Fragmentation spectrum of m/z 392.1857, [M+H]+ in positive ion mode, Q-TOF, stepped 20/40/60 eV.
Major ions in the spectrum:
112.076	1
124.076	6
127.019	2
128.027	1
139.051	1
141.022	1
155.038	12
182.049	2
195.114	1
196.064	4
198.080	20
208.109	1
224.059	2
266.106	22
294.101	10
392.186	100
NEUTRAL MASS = 391.1775
FRAGMENTS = 266.106 C13H17ClN3O+, 198.080 C9H13ClN3+, 155.038 C7H8ClN2+
FORMULA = C19H26ClN5O2
RDBE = 9
GROUPS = amide; pyridine; piperazine; aryl chloride
SMILES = c1(C(C)(C)C)noc(CCCC(=O)N2CCN(c3ccncc3Cl)CC2)n1
